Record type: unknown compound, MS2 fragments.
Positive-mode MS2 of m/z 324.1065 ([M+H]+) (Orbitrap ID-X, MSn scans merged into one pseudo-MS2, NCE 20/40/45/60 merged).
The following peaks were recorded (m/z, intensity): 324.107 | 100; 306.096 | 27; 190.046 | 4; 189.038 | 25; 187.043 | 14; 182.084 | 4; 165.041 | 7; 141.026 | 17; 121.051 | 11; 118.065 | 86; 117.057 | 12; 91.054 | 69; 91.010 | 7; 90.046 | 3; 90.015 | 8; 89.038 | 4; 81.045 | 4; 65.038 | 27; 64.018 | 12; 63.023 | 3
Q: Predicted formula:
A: C14H12F3N5O
Q: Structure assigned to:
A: 1-phenyl-2-{[3-(trifluoromethyl)-[1,2,4]triazolo[4,3-b]pyridazin-6-yl]amino}ethan-1-ol
Q: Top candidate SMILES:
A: C(Nc1ccc2nnc(C(F)(F)F)n2n1)C(O)c1ccccc1
